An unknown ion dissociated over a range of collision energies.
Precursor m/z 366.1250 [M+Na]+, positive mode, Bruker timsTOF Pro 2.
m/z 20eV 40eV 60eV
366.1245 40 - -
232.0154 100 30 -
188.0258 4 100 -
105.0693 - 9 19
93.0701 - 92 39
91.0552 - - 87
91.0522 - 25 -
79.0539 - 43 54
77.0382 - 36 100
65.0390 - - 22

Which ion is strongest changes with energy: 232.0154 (C8H7N3NaO2S+) at the low end, 77.0382 (C6H5+) at the high end.
Fragmentation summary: 232.0154 C8H7N3NaO2S+, 188.0258 C7H7N3NaS+, 105.0693 C8H9+, 93.0701 C7H9+, 91.0552 C7H7+, 79.0539 C6H7+, 77.0382 C6H5+, 65.0390 C5H5+
Composition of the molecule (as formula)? C18H21N3O2S
Report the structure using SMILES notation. Cn1cc(-c2nc(C(=O)OCC3=CCC4CC3C4(C)C)cs2)cn1
